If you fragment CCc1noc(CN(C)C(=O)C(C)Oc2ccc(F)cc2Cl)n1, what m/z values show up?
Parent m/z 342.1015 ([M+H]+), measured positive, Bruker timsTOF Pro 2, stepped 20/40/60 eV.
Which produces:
mz = 173.017, int = 100, id = C8H7ClFO+
mz = 109.045, int = 52, id = C7H6F+
mz = 168.114, int = 45
mz = 138.048, int = 23
mz = 196.109, int = 21
mz = 97.077, int = 19
mz = 126.068, int = 15
mz = 142.098, int = 15, id = C6H12N3O+
mz = 342.102, int = 14, id = C15H18ClFN3O3+
mz = 128.990, int = 14, id = C6H3ClF+
mz = 145.022, int = 10, id = C7H7ClF+
Collision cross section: 173.9
